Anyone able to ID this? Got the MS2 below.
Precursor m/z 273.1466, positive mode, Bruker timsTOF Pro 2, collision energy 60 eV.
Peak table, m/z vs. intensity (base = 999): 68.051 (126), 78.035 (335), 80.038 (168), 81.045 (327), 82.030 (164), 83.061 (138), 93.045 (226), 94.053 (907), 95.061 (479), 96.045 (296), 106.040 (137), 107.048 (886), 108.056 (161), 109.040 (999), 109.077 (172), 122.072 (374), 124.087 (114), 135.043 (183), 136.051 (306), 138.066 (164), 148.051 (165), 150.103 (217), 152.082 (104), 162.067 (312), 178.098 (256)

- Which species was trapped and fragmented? [M+H]+
- what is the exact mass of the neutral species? 272.1386
- Loss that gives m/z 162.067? C5H9N3
- Formula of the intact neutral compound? C13H16N6O
- Best-matching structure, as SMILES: COc1ccnc(N2CCN(c3ccnnc3)CC2)n1
